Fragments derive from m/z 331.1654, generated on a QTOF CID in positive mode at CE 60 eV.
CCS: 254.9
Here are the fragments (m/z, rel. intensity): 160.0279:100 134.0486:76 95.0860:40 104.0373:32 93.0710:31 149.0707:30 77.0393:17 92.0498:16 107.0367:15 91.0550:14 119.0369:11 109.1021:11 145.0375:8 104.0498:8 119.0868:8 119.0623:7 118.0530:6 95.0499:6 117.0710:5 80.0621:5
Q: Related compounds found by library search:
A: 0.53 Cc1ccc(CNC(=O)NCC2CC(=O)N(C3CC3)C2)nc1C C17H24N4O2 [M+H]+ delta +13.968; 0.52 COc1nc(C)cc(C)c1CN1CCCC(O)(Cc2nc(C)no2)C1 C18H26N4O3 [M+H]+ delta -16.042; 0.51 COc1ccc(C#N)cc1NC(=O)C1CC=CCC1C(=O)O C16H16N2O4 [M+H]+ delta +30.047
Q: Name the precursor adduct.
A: [M+H]+
Q: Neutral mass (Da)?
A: 330.1580
Q: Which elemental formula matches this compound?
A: C18H22N2O4
Q: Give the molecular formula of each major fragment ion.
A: 160.0279 C8H4N2O2+; 149.0707 C8H9N2O+; 134.0486 C7H6N2O+; 104.0373 C6H4N2+; 95.0860 C7H11+; 93.0710 C7H9+; 92.0498 C6H6N+; 77.0393 C6H5+
Q: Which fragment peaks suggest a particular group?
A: 77.0393 = phenyl
Q: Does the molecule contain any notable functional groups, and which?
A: carboxylic acid, amide, methoxy, nitrile, benzene ring
Q: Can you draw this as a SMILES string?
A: COc1ccc(C#N)cc1NC(=O)CC1(C(=O)O)CCCCCC1
